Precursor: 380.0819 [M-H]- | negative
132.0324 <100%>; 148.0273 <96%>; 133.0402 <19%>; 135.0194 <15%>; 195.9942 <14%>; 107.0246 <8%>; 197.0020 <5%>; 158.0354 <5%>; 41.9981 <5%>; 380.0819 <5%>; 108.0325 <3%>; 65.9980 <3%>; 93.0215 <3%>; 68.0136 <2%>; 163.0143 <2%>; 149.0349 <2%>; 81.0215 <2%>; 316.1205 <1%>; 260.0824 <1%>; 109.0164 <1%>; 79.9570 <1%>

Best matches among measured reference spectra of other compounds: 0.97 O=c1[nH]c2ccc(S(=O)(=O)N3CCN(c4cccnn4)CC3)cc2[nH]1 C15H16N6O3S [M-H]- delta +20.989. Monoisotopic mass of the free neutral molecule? 381.0896. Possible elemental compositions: C18H15N5O3S (-1.0 ppm), C11H18ClFN7O3P (+2.7 ppm), C15H16FN5O4S (-4.0 ppm), C13H19NO12 (-4.1 ppm); 71 CHNOPSFCl formulas within 5 ppm. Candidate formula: C18H15N5O3S. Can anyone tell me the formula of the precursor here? C18H14N5O3S-. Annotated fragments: 197.0020 C7H5N2O3S-, 133.0402 C7H5N2O-, 41.9981 CNO-. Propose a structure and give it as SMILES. O=c1[nH]c2ccc(S(=O)(=O)N3Cc4cnn(-c5ccccc5)c4C3)cc2[nH]1. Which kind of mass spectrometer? Orbitrap ID-X. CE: 45% (normalized).
